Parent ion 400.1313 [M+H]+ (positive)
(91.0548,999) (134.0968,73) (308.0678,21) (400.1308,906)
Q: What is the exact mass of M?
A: 399.1228
Q: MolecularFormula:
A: C18H20F3N3O2S
Q: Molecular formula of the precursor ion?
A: C18H21F3N3O2S+
Q: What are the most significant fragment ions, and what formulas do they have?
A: 134.0968 C9H12N+, 91.0548 C7H7+
Q: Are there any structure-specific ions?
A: 91.0548 = benzyl/tropylium
Q: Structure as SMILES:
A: CC1CN(Cc2ccccc2)CCN1S(=O)(=O)c1ccc(C(F)(F)F)nc1
Q: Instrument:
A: Bruker timsTOF Pro 2
Q: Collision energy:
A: stepped 20/40/60 eV
Q: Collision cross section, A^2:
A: 193.6
